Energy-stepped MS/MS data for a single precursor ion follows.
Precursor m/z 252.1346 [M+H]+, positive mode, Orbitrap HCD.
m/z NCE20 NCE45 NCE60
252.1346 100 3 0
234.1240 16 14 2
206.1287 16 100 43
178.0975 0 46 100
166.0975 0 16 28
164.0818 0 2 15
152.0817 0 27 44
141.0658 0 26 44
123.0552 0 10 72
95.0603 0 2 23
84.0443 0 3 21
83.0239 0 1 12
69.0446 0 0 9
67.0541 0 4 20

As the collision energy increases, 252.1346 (C12H18N3O3+) gives way to 178.0975 (C9H12N3O+) as the dominant ion.
Top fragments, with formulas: 234.1240 C12H16N3O2+; 206.1287 C11H16N3O+; 178.0975 C9H12N3O+; 166.0975 C8H12N3O+; 164.0818 C8H10N3O+; 152.0817 C7H10N3O+; 123.0552 C6H7N2O+; 95.0603 C5H7N2+. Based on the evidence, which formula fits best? C12H17N3O3. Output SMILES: COc1cc(C)nc(N2CCCC(C(=O)O)C2)n1.
